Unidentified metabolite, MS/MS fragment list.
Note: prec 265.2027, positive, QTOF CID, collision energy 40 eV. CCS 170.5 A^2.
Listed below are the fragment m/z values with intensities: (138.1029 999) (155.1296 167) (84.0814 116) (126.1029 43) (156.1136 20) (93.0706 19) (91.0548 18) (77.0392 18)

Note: [M+H]+ assumed; M = 265.2027 - 1.0073 = 264.1954 Da.
Even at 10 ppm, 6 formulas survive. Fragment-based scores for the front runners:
C14H24N4O +1.6 ppm, 100%
C11H25FN4O2 -2.8 ppm, 11%
C12H29N2O2P -4.7 ppm, 96%
C13H28O5 +6.6 ppm, 0%
C7H21FN10 +7.4 ppm, 25%
Top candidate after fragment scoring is C14H24N4O at +1.6 ppm with RDBE 5.
Main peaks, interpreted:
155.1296 C7H15N4+, loss of C7H10O
138.1029 C7H12N3+, loss of C7H13NO
126.1029 C6H12N3+, loss of C8H13NO
84.0814 C5H10N+, loss of C9H15N3O
Each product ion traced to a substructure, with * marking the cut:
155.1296 *NCc1n[nH]c(C(C)(C)C)n1
138.1029 *Cc1n[nH]c(C(C)(C)C)n1
126.1029 *c1n[nH]c(C(C)(C)C)n1
Final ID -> CC(C)(C)c1nc(CNC(=O)CCC2CCC2)n[nH]1 | C14H24N4O
